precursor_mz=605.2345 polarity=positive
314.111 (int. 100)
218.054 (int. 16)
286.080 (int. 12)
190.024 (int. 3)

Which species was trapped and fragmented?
[2M+Na]+
What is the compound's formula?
C14H17N3O4
Q: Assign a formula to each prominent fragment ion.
314.111 C14H17N3NaO4+, 286.080 C12H13N3NaO4+, 218.054 C8H9N3NaO3+
Translate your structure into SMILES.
CCOC(=O)c1cn(C)nc1NC(=O)c1oc(C)cc1C
MS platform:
Bruker timsTOF Pro 2
Which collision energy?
60 eV
CCS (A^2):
257.7
